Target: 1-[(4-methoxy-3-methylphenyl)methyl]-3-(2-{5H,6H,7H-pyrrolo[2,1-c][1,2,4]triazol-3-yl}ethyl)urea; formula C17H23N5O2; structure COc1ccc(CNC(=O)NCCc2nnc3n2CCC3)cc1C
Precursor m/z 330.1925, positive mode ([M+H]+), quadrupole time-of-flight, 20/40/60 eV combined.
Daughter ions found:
Intense [>30%]: 179.093 [C8H11N4O+]
Moderate [5-30%]: 123.080 [C8H11O+], 124.087 [C6H10N3+], 135.081 [C9H11O+], 136.087 [C7H10N3+], 153.114 [C7H13N4+], 330.193 [C17H24N5O2+]
Faint [<5%]: 91.054 [C7H7+], 108.056 [C5H6N3+]
